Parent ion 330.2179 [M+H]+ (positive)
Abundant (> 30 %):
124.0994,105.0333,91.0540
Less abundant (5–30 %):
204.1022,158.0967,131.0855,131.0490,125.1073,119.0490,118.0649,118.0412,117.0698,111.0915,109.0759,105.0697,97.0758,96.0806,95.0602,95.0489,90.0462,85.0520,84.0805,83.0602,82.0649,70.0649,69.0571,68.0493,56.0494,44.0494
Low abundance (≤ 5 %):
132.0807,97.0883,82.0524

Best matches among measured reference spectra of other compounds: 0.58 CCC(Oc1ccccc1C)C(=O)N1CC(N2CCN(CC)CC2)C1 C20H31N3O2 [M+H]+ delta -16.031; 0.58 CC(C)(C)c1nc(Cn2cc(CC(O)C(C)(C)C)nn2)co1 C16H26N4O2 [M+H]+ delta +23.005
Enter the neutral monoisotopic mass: 329.2103
Formula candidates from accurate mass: C19H27N3O2 (+0.9 ppm), C14H28ClN7 (+3.5 ppm), C9H28FN9OS (-4.7 ppm), C18H32ClNO2 (-4.7 ppm); 13 CHNOPSFCl formulas within 5 ppm
So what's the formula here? C19H27N3O2
Can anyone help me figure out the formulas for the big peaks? 124.0994 C7H12N2+, 105.0333 C7H5O+, 91.0540 C7H7+
Which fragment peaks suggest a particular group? 105.0333 = benzoyl; 91.0540 = benzyl/tropylium
Anyone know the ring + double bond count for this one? 8
Likely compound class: Benzene and substituted derivatives / Benzoic acids and derivatives
Substructures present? amide; tertiary amine; benzene ring; piperazine; morpholine
What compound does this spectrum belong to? Bavisant
Putative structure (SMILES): O=C(c1ccc(CN2CCOCC2)cc1)N1CCN(C2CC2)CC1
Which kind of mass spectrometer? Orbitrap ID-X
Energy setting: NCE 60%
